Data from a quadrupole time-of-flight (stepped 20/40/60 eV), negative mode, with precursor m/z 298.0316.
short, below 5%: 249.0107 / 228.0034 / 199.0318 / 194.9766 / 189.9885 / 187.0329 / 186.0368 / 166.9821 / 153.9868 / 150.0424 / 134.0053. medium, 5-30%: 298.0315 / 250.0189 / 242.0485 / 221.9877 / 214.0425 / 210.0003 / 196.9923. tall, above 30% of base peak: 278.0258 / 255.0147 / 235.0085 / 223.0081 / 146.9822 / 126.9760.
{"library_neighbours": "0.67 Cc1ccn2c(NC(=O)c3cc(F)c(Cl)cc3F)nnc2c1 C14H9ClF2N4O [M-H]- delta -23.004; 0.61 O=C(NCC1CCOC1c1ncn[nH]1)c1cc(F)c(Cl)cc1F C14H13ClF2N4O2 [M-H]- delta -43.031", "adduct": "[M-H]-", "candidate_formulas": "C11H8ClF2N5O (+1.1 ppm), C8H9ClF3N5O2 (-2.7 ppm), C14H7ClFN5 (+4.9 ppm), C8H14NO9P (-5.8 ppm); 57 CHNOPSFCl formulas within 10 ppm", "formula": "C11H8ClF2N5O", "fragments": "278.0258 C11H6ClFN5O-, 146.9822 C6H2ClF2-, 126.9760 C6HClF-", "smiles": "O=C(NC1(c2nnn[nH]2)CC1)c1cc(F)c(Cl)cc1F", "name": "4-chloro-2,5-difluoro-N-[1-(1H-1,2,3,4-tetrazol-5-yl)cyclopropyl]benzamide"}
